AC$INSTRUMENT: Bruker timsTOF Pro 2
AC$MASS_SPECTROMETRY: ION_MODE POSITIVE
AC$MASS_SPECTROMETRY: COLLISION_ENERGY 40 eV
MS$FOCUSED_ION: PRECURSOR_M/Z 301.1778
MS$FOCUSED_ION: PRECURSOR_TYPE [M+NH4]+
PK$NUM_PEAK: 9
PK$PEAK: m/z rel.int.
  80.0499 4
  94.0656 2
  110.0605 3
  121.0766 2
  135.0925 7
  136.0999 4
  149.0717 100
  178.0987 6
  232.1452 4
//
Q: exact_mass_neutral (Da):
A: 283.1433
Q: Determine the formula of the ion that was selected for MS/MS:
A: C15H21N6O+
Q: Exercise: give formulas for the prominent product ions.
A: 178.0987 C9H12N3O+, 149.0717 C8H9N2O+, 136.0999 C8H12N2+, 135.0925 C8H11N2+, 80.0499 C5H6N+
Q: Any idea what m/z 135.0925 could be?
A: C8H11N2+
Q: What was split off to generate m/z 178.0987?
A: C6H9N3
Q: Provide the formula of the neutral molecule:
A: C15H17N5O
Q: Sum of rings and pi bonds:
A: 10
Q: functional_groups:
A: aniline nitrogen; nitrile; pyridine; imidazole
Q: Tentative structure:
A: Cn1ccnc1C1OCCC1CNc1cnccc1C#N
